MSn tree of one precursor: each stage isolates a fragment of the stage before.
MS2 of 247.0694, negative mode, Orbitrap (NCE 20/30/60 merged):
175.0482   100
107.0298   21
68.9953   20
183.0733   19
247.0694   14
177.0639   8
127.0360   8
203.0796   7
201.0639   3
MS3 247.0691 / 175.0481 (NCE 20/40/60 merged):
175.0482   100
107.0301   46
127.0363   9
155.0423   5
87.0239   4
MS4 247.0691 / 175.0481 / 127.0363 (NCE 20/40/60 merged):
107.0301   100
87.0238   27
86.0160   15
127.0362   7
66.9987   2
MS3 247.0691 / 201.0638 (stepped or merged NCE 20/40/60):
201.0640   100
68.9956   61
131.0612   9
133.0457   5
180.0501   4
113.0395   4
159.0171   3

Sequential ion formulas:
C10H10F3N2O2-, minus C3H4O2 gives C7H6F3N2-, minus FHN2 gives C7H5F2-
C10H10F3N2O2-, minus CH2O2 gives C9H8F3N2-
ADDUCT: [M-H]-
FORMULA: C10H11F3N2O2
SMILES: CC(C(=O)O)n1nc(C(F)(F)F)cc1C1CC1
